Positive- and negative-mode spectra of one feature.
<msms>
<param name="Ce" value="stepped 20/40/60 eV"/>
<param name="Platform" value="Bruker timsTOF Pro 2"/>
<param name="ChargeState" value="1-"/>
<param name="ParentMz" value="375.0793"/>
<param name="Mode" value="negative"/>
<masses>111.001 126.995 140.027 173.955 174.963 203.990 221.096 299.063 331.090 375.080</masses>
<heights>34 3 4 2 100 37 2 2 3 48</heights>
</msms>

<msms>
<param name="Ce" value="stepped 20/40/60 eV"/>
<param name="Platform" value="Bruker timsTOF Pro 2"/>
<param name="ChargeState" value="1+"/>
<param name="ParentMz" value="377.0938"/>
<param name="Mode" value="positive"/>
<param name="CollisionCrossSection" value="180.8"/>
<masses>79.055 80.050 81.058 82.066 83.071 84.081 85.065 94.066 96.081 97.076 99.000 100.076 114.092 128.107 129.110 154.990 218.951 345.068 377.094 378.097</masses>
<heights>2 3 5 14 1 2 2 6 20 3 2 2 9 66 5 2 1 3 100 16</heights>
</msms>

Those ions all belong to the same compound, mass 376.0866 from 375.0793 as [M-H]-; 376.0865 from 377.0938 as [M+H]+.
1. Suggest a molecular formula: C15H21ClN2O5S
2. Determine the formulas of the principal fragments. from the [M-H]- precursor, 203.990 C7H7ClNO2S-, 174.963 C6H4ClO2S-, 111.001 C6H4Cl-
3. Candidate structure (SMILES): COC1CC(CN(C)S(=O)(=O)c2ccc(C(=O)O)cc2Cl)N(C)C1
